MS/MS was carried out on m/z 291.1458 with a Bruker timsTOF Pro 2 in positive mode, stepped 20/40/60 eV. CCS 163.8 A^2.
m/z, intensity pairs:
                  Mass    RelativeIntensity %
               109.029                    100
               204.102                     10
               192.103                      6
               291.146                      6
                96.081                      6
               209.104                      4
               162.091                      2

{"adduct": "[M+H]+", "formula": "C14H18N4O3", "smiles": "Cc1ccc(C(=O)N2CCCC(O)(Cn3ccnn3)C2)o1", "name": "1-(5-methylfuran-2-carbonyl)-3-[(1H-1,2,3-triazol-1-yl)methyl]piperidin-3-ol"}
